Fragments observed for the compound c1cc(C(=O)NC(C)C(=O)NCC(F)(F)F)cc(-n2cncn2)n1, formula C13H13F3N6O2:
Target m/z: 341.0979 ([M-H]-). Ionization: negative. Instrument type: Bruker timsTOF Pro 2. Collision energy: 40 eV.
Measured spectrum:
mass = 145.052; RelativeIntensity = 999 / mass = 68.026; RelativeIntensity = 400 / mass = 175.032; RelativeIntensity = 398 / mass = 214.074; RelativeIntensity = 146 / mass = 281.079; RelativeIntensity = 124 / mass = 238.072; RelativeIntensity = 78 / mass = 155.025; RelativeIntensity = 66 / mass = 167.043; RelativeIntensity = 64
CCS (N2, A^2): 176.2
